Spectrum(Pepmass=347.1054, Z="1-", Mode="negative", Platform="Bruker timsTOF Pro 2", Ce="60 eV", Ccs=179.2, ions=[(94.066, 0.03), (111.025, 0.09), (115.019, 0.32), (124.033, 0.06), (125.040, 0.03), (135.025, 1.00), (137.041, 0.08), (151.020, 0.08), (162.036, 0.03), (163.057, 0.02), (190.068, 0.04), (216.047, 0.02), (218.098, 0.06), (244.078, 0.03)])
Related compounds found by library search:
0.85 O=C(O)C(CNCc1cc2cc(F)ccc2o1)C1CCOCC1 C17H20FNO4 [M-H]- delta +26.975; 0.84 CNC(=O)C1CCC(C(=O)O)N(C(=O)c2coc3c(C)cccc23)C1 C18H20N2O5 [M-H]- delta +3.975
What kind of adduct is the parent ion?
[M-H]-
What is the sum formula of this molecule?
C17H17FN2O5
Annotate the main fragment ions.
137.041 C8H6FO-; 135.025 C8H4FO-; 115.019 C8H3O-
Substructures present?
carboxylic acid; amide; benzene ring; piperidine; furan; aryl fluoride
So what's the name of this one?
(2S,5S)-1-(5-fluoro-1-benzofuran-3-carbonyl)-5-(methylcarbamoyl)piperidine-2-carboxylic acid
2D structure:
C1CC(C(=O)NC)CN(C(=O)c2coc3ccc(F)cc23)C1C(=O)O
